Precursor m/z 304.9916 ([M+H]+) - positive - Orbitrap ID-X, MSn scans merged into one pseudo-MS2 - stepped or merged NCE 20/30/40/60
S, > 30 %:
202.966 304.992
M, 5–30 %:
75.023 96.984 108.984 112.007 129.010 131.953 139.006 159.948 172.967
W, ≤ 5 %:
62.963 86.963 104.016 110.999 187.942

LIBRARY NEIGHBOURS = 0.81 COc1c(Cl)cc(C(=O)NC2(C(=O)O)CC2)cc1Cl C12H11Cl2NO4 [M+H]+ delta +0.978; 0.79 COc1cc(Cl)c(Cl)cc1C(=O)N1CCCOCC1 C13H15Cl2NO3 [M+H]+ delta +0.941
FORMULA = C11H10Cl2N2O2S
FRAGMENTS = 202.966 C8H5Cl2O2+; 159.948 C6H2Cl2O+; 108.984 C6H2Cl+
GROUPS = amide, methoxy, thioether, benzene ring, aryl chloride
SMILES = COc1c(Cl)cc(C(=O)NC2=NCCS2)cc1Cl
